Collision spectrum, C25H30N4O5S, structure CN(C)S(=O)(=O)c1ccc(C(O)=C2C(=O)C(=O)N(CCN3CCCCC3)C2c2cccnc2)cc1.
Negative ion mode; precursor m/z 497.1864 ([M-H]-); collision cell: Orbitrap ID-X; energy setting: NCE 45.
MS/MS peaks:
strong (>30%): 108.0115 207.0673 287.0840 [C18H11N2O2-] 315.0784 [C19H11N2O3-]
medium (5-30%): 64.9695 223.0622 235.0621 244.0416 [C16H6NO2-] 271.0286 343.0734 389.1722 497.1837
